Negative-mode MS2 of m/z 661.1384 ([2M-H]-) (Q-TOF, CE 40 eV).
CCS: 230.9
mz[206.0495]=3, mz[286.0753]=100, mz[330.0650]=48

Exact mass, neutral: 331.0726. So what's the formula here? C13H17NO7S. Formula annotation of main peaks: 330.0650 C13H16NO7S-, 286.0753 C12H16NO5S-, 206.0495 C7H12NO4S-. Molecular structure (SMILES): COC(=O)c1cc(S(=O)(=O)N2CCCC(C(=O)O)C2)oc1C.
